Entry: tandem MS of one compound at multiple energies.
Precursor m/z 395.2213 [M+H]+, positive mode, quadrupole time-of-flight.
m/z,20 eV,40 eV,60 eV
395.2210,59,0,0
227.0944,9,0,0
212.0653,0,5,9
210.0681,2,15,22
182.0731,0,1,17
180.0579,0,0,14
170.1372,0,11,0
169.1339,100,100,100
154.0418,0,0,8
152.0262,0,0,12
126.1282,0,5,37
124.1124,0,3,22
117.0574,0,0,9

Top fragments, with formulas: 210.0681 C11H13ClNO+, 182.0731 C10H13ClN+, 180.0579 C10H11ClN+, 169.1339 C9H17N2O+, 152.0262 C8H7ClN+, 126.1282 C8H16N+, 124.1124 C8H14N+. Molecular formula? C20H31ClN4O2. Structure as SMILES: CN1CCCCC(CNC(=O)NCc2cc(Cl)ccc2N2CCOCC2)C1. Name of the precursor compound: 3-{[5-chloro-2-(morpholin-4-yl)phenyl]methyl}-1-[(1-methylazepan-3-yl)methyl]urea.
